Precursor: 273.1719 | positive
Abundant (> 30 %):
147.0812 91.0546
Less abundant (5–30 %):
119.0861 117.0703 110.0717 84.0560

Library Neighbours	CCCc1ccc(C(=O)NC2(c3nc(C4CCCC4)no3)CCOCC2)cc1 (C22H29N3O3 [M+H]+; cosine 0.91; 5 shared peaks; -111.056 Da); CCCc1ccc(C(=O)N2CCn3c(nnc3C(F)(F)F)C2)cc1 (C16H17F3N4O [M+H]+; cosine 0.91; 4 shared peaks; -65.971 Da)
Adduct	[M+H]+
Candidate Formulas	C7H22ClFN8 (+2.3 ppm), C15H20N4O (+3.4 ppm), C14H25ClN2O (-3.4 ppm), C15H28S2 (+5.1 ppm), C14H24O5 (+8.3 ppm); 11 CHNOPSFCl formulas within 10 ppm
Formula	C15H20N4O
Fragments	147.0812 C10H11O+, 119.0861 C9H11+, 110.0717 C5H8N3+, 91.0546 C7H7+, 84.0560 C3H6N3+
Diagnostic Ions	91.0546 = benzyl/tropylium
Groups	amide; benzene ring
Smiles	C(C)(NC(=O)c1ccc(CCC)cc1)c1nncn1C
Instrument	Bruker timsTOF Pro 2
Collision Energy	40 eV
Ccs	172.0
